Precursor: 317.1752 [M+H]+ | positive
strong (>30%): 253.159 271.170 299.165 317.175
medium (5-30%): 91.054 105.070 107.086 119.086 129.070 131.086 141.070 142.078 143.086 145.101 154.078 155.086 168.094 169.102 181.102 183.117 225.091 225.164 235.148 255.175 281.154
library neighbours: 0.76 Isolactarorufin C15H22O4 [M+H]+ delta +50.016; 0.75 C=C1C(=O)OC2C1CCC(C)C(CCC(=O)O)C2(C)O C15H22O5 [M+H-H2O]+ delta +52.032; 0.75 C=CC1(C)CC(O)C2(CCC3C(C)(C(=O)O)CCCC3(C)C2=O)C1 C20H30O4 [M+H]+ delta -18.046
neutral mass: 316.1675
formula: C19H24O4
fragments: 299.165 C19H23O3+; 281.154 C19H21O2+; 271.170 C18H23O2+; 255.175 C18H23O+; 253.159 C18H21O+; 169.102 C13H13+; 155.086 C12H11+; 131.086 C10H11+
neutral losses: H2O (water) to 299.165, H4O2 (two waters) to 281.154, CH2O2 (formic acid (or H2O + CO)) to 271.170
class: Dicarboxylic acids and derivatives
smiles: C1CC2(O)C(=CC1(C)C=C)C(=O)OC(=O)C1=C2CCCC1(C)C
instrument: Orbitrap ID-X
collision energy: stepped or merged NCE 20/30/60
